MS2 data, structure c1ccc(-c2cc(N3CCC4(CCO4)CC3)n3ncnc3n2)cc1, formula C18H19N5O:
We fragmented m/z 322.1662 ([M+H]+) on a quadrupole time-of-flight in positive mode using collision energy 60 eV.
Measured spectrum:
[104.050 [2] | 128.050 [47] | 155.061 [5] | 169.066 [9] | 170.072 [7] | 171.068 [13] [C9H7N4+] | 182.072 [7] | 195.067 [8] [C11H7N4+] | 212.094 [5] [C11H10N5+] | 224.094 [100] [C12H10N5+] | 249.115 [3] [C15H13N4+] | 263.130 [4] [C16H15N4+] | 292.157 [8] [C17H18N5+] | 294.136 [4] [C16H16N5O+]]
